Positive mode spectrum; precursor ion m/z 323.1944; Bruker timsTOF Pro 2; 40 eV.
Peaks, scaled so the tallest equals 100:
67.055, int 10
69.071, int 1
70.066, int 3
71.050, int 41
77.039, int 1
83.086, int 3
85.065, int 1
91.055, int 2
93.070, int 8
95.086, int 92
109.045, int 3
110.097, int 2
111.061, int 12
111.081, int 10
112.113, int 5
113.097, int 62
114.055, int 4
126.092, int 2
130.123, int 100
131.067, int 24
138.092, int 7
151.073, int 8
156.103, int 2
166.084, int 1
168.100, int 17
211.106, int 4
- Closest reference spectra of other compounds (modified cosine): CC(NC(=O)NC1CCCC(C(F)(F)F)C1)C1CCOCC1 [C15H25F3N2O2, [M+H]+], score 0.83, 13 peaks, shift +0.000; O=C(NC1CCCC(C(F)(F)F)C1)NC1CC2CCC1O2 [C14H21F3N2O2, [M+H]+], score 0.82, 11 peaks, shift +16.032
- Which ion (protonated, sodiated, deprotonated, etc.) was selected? [M+H]+
- Candidate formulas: C15H25F3N2O2 (+1.0 ppm), C17H29ClF2O (-1.2 ppm), C15H31ClN2OS (+7.9 ppm), C14H31N2O2PS (+8.5 ppm); 22 CHNOPSFCl formulas within 10 ppm
- Empirical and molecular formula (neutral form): C15H25F3N2O2
- Elemental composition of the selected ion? C15H26F3N2O2+
- Enter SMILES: O=C(NCCC1CCCCO1)NC1CCC(C(F)(F)F)CC1
